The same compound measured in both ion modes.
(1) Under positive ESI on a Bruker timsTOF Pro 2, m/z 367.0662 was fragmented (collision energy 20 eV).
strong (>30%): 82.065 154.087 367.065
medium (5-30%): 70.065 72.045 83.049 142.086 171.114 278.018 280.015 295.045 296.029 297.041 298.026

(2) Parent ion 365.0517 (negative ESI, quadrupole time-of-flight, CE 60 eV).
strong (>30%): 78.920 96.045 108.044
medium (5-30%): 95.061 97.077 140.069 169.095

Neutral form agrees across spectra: 366.0589 from 367.0662 as [M+H]+, 366.0590 from 365.0517 as [M-H]-.
Molecular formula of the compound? C16H19BrN2O3. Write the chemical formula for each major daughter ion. from the [M+H]+ precursor, 296.029 C13H15BrNO2+, 171.114 C8H15N2O2+, 154.087 C8H12NO2+, 142.086 C7H12NO2+, 82.065 C5H8N+. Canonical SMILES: CC1OC2(CCN(C(=O)Cc3ccc(Br)cc3)CC2)NC1=O.
